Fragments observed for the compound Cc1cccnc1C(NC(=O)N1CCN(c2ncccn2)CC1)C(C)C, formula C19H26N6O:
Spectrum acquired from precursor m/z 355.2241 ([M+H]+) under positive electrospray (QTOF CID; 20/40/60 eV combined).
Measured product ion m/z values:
mz 106.066 intensity 10
mz 107.073 intensity 12
mz 118.066 intensity 9
mz 122.072 intensity 5
mz 132.081 intensity 4
mz 133.089 intensity 4
mz 148.113 intensity 96
mz 165.114 intensity 6
mz 191.119 intensity 100
CCS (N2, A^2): 190.8
